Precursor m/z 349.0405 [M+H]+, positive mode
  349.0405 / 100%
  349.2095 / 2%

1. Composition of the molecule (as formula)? C16H13ClN2O3S
2. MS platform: Orbitrap ID-X
3. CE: NCE 20%
